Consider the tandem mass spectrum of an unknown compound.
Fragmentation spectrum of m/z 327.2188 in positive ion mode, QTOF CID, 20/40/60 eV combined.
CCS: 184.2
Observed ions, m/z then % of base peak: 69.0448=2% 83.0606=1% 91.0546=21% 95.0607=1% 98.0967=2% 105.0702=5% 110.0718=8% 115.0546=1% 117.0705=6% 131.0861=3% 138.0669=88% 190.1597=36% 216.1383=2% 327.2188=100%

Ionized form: [M+H]+. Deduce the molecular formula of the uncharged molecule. C19H26N4O. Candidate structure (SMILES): Cc1cc(NC(=O)N2CCC(C)(C)C(c3ccccc3)C2)nn1C. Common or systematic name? N-(1,5-dimethyl-1H-pyrazol-3-yl)-4,4-dimethyl-3-phenylpiperidine-1-carboxamide.
